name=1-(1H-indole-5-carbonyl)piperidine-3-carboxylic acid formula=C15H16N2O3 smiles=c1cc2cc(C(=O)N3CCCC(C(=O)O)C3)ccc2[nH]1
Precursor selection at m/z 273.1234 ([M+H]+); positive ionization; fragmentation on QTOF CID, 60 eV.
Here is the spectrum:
116.0498 [100] C8H6N+
89.0392 [24]
144.0450 [10] C9H6NO+
CCS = 159.4
